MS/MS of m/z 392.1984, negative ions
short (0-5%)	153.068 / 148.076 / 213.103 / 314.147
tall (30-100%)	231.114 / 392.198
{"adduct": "[M-H]-", "formula": "C23H27N3O3", "groups": "amide; benzene ring; piperidine", "smiles": "CCNC(=O)c1ccc(CNC(=O)C2CCCCN2C(=O)c2ccccc2)cc1", "instrument": "Bruker timsTOF Pro 2", "collision_energy": "20 eV", "ccs": "196.0"}
